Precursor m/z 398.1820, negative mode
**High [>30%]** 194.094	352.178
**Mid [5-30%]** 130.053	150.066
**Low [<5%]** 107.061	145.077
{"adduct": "[M+HCOO]-", "neutral_mass": "353.1852", "formula": "C19H23N5O2", "precursor_ion": "C20H24N5O4-", "fragments": "352.178 C19H22N5O2-; 194.094 C9H12N3O2-; 150.066 C7H8N3O-; 130.053 C8H6N2-; 107.061 C6H7N2-", "groups": "amide, benzene ring, imidazole, pyrazole", "smiles": "CC1Cc2c(C(=O)NCCc3nc4ccccc4n3C)n[nH]c2C(C)O1", "instrument": "Bruker timsTOF Pro 2", "collision_energy": "20/40/60 eV combined", "ccs": "274.4"}
